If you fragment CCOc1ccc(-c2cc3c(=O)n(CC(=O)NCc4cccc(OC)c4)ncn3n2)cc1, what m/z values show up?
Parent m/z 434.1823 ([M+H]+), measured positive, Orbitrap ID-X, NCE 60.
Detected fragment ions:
65.0385	3
78.0463	2
91.0541	31
95.0490	6
106.0412	2
118.0412	6
121.0647	100
130.0413	2
146.0725	6
158.0725	22
187.0865	43
213.0770	2
215.0815	9
232.0841	27
233.0917	11
269.1030	19
